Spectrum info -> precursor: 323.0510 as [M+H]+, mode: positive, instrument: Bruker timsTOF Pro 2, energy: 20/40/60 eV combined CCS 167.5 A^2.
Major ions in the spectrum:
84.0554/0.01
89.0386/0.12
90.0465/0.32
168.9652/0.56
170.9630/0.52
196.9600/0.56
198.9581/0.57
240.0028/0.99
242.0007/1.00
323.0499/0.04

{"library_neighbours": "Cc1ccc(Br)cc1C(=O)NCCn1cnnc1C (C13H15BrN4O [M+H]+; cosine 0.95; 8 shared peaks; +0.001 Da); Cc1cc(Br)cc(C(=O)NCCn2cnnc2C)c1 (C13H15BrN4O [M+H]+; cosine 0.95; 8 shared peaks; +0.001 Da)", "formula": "C13H15BrN4O", "smiles": "Cc1c(Br)cccc1C(=O)NCCn1cnnc1C", "name": "3-bromo-2-methyl-N-[2-(3-methyl-4H-1,2,4-triazol-4-yl)ethyl]benzamide"}
